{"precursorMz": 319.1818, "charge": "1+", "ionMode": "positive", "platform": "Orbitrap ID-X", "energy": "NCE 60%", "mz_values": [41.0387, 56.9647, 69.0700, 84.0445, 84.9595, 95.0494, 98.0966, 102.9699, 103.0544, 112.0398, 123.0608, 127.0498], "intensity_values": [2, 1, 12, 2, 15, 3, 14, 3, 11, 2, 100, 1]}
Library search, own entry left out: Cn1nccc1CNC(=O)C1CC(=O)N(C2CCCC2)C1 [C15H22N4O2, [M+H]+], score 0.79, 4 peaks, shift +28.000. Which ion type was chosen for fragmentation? [M+H]+. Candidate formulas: C9H25F2N6O2P (+0.2 ppm), C18H23FN2O2 (+0.5 ppm), C11H23FN8S (-1.6 ppm), C21H22N2O (+4.1 ppm); 14 CHNOPSFCl formulas within 5 ppm. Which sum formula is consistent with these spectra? C18H23FN2O2. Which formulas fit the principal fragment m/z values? 123.0608 C8H8F+; 103.0544 C8H7+; 98.0966 C6H12N+; 69.0700 C5H9+. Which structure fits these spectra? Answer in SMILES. C1(=O)CC(C(=O)NCc2c(C)cccc2F)CN1C1CCCC1.
